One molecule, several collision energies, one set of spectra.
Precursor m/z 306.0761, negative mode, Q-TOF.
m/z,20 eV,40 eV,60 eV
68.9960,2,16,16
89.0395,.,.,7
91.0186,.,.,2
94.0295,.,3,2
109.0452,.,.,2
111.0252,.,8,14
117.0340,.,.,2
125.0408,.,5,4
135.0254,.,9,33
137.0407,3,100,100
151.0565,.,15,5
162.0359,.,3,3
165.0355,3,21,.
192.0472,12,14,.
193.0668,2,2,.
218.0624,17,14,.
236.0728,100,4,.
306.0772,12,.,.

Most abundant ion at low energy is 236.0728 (C12H11FNO3-); at high energy it is 137.0407 (C8H6FO-).
{"adduct": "[M-H]-", "fragments": "236.0728 C12H11FNO3-, 218.0624 C12H9FNO2-, 192.0472 C7H8F2NO3-, 165.0355 C9H6FO2-, 151.0565 C9H8FO-, 137.0407 C8H6FO-, 135.0254 C8H4FO-, 111.0252 C6H4FO-", "formula": "C13H13F4NO3", "smiles": "CC(O)(CNC(=O)C1Cc2cc(F)ccc2O1)C(F)(F)F"}
